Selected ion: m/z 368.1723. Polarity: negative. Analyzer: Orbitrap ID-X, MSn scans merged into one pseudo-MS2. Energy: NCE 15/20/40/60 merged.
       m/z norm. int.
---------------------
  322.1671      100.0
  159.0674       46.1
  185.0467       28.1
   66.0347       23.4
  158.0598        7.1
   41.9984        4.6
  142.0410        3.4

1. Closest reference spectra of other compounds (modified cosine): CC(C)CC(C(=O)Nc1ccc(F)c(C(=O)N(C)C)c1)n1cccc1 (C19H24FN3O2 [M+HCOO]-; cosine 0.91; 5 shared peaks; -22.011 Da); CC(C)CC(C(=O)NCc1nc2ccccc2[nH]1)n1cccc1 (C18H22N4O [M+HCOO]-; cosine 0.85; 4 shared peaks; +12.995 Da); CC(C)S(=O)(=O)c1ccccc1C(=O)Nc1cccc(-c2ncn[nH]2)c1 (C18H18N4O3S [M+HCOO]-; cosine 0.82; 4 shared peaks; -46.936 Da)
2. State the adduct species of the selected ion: [M+HCOO]-
3. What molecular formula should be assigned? C18H21N5O
4. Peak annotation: 322.1671 C18H20N5O-; 185.0467 C9H5N4O-; 159.0674 C8H7N4-; 158.0598 C8H6N4-; 142.0410 C8H4N3-; 66.0347 C4H4N-; 41.9984 CNO-
5. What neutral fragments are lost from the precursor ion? CH2O2 (formic acid from the adduct) to 322.1671
6. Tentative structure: CC(C)CC(C(=O)Nc1cccc(-c2ncn[nH]2)c1)n1cccc1
